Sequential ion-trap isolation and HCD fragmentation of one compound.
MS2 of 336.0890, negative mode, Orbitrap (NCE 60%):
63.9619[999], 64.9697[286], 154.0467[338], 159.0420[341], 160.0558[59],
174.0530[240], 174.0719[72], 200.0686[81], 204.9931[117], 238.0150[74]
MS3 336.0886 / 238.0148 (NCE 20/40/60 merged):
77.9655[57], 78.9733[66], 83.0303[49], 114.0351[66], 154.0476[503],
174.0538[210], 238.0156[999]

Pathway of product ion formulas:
C14H17F3NO3S-, minus C3H11FO2 gives C11H6F2NOS-
adduct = [M-H]-
formula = C14H18F3NO3S
smiles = Cc1cc(C(F)(F)F)ccc1S(=O)(=O)NC1CCCOCC1
